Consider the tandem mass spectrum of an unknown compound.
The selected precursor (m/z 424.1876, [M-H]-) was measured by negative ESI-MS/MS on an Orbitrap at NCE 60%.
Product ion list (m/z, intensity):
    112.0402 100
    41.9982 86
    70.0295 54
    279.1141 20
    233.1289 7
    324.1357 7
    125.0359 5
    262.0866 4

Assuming [M-H]-, what neutral mass results? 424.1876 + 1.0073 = 425.1949 Da.
58 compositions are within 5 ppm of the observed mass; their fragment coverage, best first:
C23H27N3O5 -0.5 ppm, 100%
C13H25F2N9O5 +0.5 ppm, 100%
C16H24FN9O4 +3.2 ppm, 100%
C14H29FN7O5P -0.7 ppm, 99%
C16H27N9O3S -2.1 ppm, 99%
Rather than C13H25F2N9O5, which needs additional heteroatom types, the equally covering C23H27N3O5 is selected (-0.5 ppm, RDBE 12).
Assign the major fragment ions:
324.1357 C18H18N3O3-, loss of a Boc group, as isobutene + CO2 (C5H8O2)
279.1141 C17H15N2O2-, loss of C6H11NO3
262.0866 C17H12NO2-, loss of C6H14N2O3
125.0359 C5H5N2O2-, loss of C18H21NO3
112.0402 C5H6NO2-, loss of C18H20N2O3
70.0295 C3H4NO-, loss of C20H22N2O4
41.9982 CNO-, loss of C22H26N2O4; cyanate
Annotation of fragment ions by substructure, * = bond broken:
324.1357 *NCCCC#Cc1cccc2c1CN(C1CCC(=O)NC1=O)C2=O
125.0359 *N(*)C1CCC(=O)NC1=O
112.0402 *C1CCC(=O)NC1=O
So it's CC(C)(C)OC(=O)NCCCC#Cc1cccc2c1CN(C1CCC(=O)NC1=O)C2=O, which fits C23H27N3O5.
